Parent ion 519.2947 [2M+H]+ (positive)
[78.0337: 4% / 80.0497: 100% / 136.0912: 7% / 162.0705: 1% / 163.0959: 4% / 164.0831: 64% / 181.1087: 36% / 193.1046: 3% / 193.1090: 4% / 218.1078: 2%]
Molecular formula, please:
C13H17N5O
Assign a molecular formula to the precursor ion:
C26H35N10O2+
Fragmentation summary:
181.1087 C8H13N4O+, 164.0831 C8H10N3O+, 163.0959 C8H11N4+, 80.0497 C5H6N+, 78.0337 C5H4N+
Which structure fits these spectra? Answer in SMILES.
Cn1cc(N2CCC(NCc3cc[nH]c3)C2=O)cn1
Instrument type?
Bruker timsTOF Pro 2
Collision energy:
60 eV
Collision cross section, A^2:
232.6
